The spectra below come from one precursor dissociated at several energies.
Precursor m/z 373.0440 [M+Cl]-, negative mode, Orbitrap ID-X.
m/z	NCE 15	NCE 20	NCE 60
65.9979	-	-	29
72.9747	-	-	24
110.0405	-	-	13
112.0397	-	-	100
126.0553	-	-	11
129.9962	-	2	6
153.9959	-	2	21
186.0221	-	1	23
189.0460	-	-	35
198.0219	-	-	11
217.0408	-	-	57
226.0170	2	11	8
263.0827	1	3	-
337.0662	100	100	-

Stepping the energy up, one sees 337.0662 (C15H14FN2O4S-) lose its lead to 112.0397 (C5H6NO2-).
1. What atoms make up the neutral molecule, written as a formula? C15H15FN2O4S
2. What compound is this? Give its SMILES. CCOC(=O)C=C1SCC(=O)N1CC(=O)Nc1cccc(F)c1
